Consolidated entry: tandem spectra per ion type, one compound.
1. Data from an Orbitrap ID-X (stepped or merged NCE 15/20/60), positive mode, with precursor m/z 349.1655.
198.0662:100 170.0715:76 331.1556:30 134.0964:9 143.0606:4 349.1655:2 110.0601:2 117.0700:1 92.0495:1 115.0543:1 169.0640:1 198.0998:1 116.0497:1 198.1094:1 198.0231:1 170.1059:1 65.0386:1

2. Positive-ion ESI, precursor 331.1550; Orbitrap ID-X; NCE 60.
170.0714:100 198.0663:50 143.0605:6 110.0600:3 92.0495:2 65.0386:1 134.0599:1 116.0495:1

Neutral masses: 348.1582 from 349.1655 as [M+H]+; 348.1583 from 331.1550 as [M+H-H2O]+.
formula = C20H20N4O2
fragments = from the [M+H]+ precursor, 331.1556 C20H19N4O+, 198.0662 C11H8N3O+, 170.0715 C10H8N3+, 143.0606 C9H7N2+, 134.0964 C9H12N+
smiles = n1cccnc1Nc1ccc(C(=O)NC(C)C(O)c2ccccc2)cc1
